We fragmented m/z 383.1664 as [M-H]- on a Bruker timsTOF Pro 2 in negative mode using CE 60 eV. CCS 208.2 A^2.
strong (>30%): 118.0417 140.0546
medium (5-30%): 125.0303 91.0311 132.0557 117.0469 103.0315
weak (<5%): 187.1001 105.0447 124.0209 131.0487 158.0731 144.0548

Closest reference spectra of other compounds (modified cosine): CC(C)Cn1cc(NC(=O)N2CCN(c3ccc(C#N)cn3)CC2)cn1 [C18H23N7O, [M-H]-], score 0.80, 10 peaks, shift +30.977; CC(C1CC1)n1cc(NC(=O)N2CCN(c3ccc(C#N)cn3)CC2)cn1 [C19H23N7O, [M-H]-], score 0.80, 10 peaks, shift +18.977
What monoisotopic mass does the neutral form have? 384.1732
Possible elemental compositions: C19H24N6OS (+1.2 ppm), C11H23ClF2N10O (+6.2 ppm), C20H29ClO5 (+8.7 ppm); 89 CHNOPSFCl formulas within 10 ppm
Provide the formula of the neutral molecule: C19H24N6OS
What's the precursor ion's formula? C19H23N6OS-
Molecular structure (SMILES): CC(C)(C)c1csc(CNC(=O)N2CCN(c3ccc(C#N)cn3)CC2)n1
